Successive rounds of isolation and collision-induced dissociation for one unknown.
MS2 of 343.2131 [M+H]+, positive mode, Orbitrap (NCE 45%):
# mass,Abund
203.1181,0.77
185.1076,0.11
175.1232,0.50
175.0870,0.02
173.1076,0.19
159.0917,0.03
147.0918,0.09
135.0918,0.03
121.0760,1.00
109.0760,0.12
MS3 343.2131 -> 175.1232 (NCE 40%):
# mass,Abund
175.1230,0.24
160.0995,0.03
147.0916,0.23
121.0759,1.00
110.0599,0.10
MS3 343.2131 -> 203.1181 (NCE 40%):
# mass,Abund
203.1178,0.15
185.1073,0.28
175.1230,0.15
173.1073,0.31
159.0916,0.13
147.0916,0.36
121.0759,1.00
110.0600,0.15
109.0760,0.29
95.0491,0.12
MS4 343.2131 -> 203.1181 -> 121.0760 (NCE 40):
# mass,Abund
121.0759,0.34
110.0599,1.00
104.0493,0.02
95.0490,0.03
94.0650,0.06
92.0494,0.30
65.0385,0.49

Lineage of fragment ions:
C19H27N4O2+ -(C8H12N2O2)-> C11H15N2+
C19H27N4O2+ -(C7H12N2O)-> C12H15N2O+ -(C5H6O)-> C7H9N2+
Q: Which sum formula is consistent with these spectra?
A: C19H26N4O2
Q: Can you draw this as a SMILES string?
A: Cc1ccc(N2CCC(C(=O)N3CCN(C4CC4)C(=O)C3)CC2)nc1
Q: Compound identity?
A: 1-cyclopropyl-4-[1-(5-methylpyridin-2-yl)piperidine-4-carbonyl]piperazin-2-one
